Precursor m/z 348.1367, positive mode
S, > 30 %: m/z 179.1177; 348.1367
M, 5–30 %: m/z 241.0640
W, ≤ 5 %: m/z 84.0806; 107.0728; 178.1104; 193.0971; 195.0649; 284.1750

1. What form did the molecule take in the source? [M+H]+
2. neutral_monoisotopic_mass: 347.1304
3. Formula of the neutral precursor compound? C17H21N3O3S
4. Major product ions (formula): 241.0640 C10H13N2O3S+; 179.1177 C10H15N2O+; 84.0806 C5H10N+
5. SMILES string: CCN1CCCn2cc(S(=O)(=O)Nc3cccc(C)c3)cc2C1=O
6. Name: 2-ETHYL-N-(3-METHYLPHENYL)-1-OXO-1H,2H,3H,4H,5H-PYRROLO[1,2-A][1,4]DIAZEPINE-8-SULFONAMIDE
7. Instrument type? Orbitrap ID-X
8. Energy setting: NCE 20%
